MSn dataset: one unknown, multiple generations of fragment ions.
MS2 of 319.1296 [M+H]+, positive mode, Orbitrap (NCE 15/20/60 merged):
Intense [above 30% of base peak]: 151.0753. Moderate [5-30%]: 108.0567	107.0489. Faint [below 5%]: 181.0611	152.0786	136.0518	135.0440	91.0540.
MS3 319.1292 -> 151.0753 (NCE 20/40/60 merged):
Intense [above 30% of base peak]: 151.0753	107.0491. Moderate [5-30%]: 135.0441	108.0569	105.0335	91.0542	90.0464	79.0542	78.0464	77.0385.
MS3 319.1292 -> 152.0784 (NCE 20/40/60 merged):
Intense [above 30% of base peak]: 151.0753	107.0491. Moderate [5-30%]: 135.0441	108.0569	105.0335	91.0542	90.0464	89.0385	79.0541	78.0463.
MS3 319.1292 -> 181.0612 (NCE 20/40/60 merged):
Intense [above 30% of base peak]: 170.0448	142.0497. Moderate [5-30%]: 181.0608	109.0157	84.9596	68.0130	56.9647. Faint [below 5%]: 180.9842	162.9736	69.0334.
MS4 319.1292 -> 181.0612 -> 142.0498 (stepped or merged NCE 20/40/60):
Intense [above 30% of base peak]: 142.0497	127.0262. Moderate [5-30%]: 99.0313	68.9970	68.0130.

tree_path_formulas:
C16H19N2O5+ -(C7H8N2O3)-> C9H11O2+
C16H19N2O5+ -(C8H10O2)-> C8H9N2O3+ -(C2HN)-> C6H8NO3+
Formula	C16H18N2O5
Smiles	COc1ccc(CNC(=O)c2cc(=O)c(OC)c[nH]2)cc1OC
